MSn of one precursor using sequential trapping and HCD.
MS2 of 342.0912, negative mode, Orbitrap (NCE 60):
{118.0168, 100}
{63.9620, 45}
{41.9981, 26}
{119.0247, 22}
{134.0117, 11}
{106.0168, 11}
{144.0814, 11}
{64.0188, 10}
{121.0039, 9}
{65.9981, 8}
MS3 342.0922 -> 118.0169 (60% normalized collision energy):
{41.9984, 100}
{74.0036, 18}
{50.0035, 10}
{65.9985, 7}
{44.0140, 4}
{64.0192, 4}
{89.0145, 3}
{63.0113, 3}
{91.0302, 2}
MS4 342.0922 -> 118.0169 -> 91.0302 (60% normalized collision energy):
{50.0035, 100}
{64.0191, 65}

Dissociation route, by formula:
C17H16N3O3S- -(C11H14NO2S)-> C6H2N2O-
PRECURSOR_TYPE: [M-H]-. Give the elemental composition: C17H17N3O3S. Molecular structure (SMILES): o1nc(C)c2cc(S(=O)(=O)NC3CCc4cc(C)ccc43)cnc12.
